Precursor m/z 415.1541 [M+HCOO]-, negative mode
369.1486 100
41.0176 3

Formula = C20H23ClN4O
Precursor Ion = C21H24ClN4O3-
Groups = amide, benzene ring, indole, pyrazole, aryl chloride
Name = 2-(4-chloro-1H-indol-3-yl)-N-[2-(propan-2-yl)-4,5,6,7-tetrahydro-2H-indazol-7-yl]acetamide
Smiles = C(C)(C)n1cc2c(n1)C(NC(=O)Cc1c[nH]c3cccc(Cl)c13)CCC2
Instrument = Orbitrap ID-X
Collision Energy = NCE 15
